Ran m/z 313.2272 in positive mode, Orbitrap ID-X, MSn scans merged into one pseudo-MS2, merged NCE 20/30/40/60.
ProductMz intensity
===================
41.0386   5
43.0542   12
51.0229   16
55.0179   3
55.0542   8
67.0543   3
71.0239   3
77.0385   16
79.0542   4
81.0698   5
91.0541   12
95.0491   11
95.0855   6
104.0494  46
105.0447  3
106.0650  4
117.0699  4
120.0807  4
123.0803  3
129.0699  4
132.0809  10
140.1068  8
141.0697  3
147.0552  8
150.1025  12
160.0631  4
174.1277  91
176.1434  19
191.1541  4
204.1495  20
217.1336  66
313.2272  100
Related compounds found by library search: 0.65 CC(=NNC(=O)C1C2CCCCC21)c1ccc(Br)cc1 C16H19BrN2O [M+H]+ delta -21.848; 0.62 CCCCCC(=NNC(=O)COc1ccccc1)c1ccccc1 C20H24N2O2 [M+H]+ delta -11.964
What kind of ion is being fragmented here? [M+H]+
Neutral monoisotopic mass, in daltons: 312.2202
Which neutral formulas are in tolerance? C10H26F2N8O (+0.5 ppm), C20H28N2O (-0.8 ppm), C12H30ClFN6 (-1.7 ppm), C13H25FN8 (+4.2 ppm); 6 CHNOPSFCl formulas within 5 ppm
Anyone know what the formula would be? C20H28N2O
Do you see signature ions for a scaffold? 77.0385 = phenyl
Deduced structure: CCCCCC(=NNC(=O)C1C2CCCCC21)c1ccccc1
